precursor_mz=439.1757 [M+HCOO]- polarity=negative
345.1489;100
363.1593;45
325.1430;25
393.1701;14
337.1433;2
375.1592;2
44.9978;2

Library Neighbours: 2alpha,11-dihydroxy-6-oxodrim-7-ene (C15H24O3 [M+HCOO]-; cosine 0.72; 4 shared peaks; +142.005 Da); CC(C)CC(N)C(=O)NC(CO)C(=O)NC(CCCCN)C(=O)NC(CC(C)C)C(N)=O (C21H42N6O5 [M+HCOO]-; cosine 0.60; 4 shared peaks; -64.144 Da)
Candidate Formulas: C14H24F2N6O5 (-0.3 ppm), C11H25F3N6O6 (-3.2 ppm), C21H27FO6 (-4.2 ppm); 53 CHNOPSFCl formulas within 5 ppm
Formula: C21H27FO6
Neutral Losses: CH2O2 (formic acid from the adduct) to 393.1701
Class: Lipids and lipid-like molecules > Steroids and steroid derivatives > Hydroxysteroids
Groups: ketone; alcohol; steroid-type tetracycle
Name: triamcinolone
Smiles: CC12C=CC(=O)C=C1CCC1C3CC(O)C(O)(C(=O)CO)C3(C)CC(O)C12F
Instrument: Orbitrap ID-X
Collision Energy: NCE 20%
